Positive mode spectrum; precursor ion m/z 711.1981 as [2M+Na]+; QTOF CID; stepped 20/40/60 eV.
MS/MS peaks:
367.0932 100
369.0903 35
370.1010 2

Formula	C17H17ClN4O2
Precursor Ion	C34H34Cl2N8NaO4+
Fragments	367.0932 C17H17ClN4NaO2+
